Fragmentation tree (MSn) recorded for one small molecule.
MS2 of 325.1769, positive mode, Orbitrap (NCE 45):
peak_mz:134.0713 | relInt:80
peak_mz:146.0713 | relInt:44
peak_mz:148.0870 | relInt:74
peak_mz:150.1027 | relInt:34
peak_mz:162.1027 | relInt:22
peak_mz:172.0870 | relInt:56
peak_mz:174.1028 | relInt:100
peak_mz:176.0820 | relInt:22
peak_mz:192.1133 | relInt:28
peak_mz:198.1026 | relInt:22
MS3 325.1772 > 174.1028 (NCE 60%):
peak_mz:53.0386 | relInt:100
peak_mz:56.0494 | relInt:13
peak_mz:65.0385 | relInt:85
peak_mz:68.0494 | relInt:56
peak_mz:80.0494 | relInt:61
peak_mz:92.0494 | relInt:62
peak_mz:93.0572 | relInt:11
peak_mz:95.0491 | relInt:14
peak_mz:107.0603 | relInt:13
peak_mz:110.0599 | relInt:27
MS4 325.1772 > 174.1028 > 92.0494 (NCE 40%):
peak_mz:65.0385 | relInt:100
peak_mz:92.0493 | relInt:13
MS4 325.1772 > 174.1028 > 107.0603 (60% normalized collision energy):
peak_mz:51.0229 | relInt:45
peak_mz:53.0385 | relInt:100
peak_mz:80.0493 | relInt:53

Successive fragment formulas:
C17H21N6O+ -(C7H9N3O)-> C10H12N3+ -(C4H6N2)-> C6H6N+
C17H21N6O+ -(C7H9N3O)-> C10H12N3+ -(C4H5N)-> C6H7N2+
Note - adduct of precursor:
[M+H]+
Which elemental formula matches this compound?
C17H20N6O
Which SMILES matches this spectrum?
Cc1cc(NCC2CCC(c3nc(C4CC4)n[nH]3)O2)c(C#N)cn1
Name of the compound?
4-({[(2R,5S)-5-(3-cyclopropyl-1H-1,2,4-triazol-5-yl)oxolan-2-yl]methyl}amino)-6-methylpyridine-3-carbonitrile
